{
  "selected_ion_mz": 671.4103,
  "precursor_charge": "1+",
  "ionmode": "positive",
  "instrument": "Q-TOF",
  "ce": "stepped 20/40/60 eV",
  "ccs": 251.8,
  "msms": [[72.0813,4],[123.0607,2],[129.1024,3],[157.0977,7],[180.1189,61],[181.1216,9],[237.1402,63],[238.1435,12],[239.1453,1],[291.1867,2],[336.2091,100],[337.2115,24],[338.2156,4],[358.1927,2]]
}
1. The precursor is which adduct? [2M+H]+
2. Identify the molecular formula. C18H26FN3O2
3. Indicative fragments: 72.0813 = valine immonium
4. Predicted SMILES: CC(C)C(N)C(=O)NCC(=O)N(CCc1cccc(F)c1)C1CC1
5. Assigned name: (2S)-2-amino-N-({cyclopropyl[2-(3-fluorophenyl)ethyl]carbamoyl}methyl)-3-methylbutanamide
